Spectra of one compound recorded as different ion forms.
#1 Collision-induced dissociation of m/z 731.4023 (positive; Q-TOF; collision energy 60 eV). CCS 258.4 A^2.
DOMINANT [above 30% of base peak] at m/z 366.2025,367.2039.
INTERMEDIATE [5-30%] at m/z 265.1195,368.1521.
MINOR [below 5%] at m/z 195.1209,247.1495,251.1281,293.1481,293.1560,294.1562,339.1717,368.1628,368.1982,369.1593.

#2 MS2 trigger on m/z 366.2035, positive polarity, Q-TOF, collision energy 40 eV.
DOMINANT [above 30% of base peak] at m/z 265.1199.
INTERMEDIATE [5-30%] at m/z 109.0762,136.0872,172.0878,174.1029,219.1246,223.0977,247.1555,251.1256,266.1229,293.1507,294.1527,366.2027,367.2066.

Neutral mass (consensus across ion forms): 365.1975 from 731.4023 as [2M+H]+, 365.1962 from 366.2035 as [M+H]+
{"formula": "C19H23N7O", "fragments": "from the [M+H]+ precursor, 293.1507 C16H17N6+; 265.1199 C14H13N6+; 247.1555 C13H19N4O+; 174.1029 C10H12N3+; 172.0878 C10H10N3+", "smiles": "C(#N)c1cc(NC2CCN(c3nc(C(=O)N(C)C)nc(C)c3C)C2)ccn1"}
